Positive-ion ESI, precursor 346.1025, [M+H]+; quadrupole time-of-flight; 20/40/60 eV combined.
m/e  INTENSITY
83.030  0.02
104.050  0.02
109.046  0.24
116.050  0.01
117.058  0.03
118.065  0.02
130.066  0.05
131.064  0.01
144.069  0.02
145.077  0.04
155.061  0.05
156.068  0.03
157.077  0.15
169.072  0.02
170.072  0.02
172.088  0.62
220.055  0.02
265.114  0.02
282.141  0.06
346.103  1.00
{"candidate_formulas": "C17H16FN3O2S (+1.4 ppm), C10H21Cl2N5O4 (-5.3 ppm), C17H11N7O2 (-6.4 ppm), C12H22F2NO4PS (-6.7 ppm), C15H15F4N3S (+8.5 ppm); 83 CHNOPSFCl formulas within 10 ppm", "formula": "C17H16FN3O2S", "fragments": "109.046 C7H6F+", "smiles": "O=S(=O)(Cc1ccccc1F)NCc1ccccc1-n1ccnc1"}
